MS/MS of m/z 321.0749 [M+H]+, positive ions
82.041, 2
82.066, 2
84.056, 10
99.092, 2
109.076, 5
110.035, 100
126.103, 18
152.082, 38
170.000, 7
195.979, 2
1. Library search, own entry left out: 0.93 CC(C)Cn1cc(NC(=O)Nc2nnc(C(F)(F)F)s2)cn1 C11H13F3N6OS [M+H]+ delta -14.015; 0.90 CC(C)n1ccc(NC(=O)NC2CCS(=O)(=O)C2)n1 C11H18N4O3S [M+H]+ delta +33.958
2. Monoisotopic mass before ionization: 320.0667
3. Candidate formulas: C10H11F3N6OS (+2.8 ppm), C10H9ClN10O (+8.4 ppm), C10H17N4O4PS (-10.0 ppm); 91 CHNOPSFCl formulas within 10 ppm
4. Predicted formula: C10H11F3N6OS
5. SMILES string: CCCn1cc(NC(=O)Nc2nnc(C(F)(F)F)s2)cn1
6. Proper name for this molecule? 3-(1-propyl-1H-pyrazol-4-yl)-1-[5-(trifluoromethyl)-1,3,4-thiadiazol-2-yl]urea
7. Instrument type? Bruker timsTOF Pro 2
8. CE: 40 eV
9. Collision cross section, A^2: 173.5
